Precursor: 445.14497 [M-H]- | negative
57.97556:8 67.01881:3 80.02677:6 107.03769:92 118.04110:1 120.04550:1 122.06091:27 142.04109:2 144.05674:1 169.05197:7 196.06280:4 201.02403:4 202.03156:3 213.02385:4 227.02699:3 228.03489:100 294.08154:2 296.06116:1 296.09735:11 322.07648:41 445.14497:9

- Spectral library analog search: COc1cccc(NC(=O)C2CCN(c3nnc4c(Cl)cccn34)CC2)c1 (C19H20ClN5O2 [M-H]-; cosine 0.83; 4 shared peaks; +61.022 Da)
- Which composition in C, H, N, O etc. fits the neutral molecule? C23H22N6O2S
- Which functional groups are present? amide, methoxy, benzene ring, pyridine, piperidine, thiazole, pyrimidine
- Write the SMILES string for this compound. COc1cccc(NC(=O)C2CCN(c3nc4ccc(-c5cncnc5)nc4s3)CC2)c1
- What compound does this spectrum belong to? N-(3-METHOXYPHENYL)-1-[5-(PYRIMIDIN-5-YL)-[1,3]THIAZOLO[5,4-B]PYRIDIN-2-YL]PIPERIDINE-4-CARBOXAMIDE
- Instrument: Orbitrap ID-X, MSn scans merged into one pseudo-MS2
- Energy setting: merged NCE 20/30/40/60
